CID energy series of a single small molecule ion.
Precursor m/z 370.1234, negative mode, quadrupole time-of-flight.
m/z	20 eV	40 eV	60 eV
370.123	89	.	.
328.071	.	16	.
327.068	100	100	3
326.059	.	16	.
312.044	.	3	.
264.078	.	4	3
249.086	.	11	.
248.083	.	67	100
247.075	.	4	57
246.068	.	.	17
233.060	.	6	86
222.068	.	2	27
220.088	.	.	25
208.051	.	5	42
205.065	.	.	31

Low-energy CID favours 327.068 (C16H13N3O3S-), whereas high-energy CID favours 248.083 (C15H10N3O-).
- How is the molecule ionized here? [M-H]-
- Label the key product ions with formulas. 327.068 C16H13N3O3S-, 326.059 C16H12N3O3S-, 248.083 C15H10N3O-, 246.068 C15H8N3O-, 220.088 C14H10N3-
- What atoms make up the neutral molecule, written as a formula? C19H21N3O3S
- Inferred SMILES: Cc1cc(Nc2ncnc3ccc(S(C)(=O)=O)cc23)ccc1OC(C)C
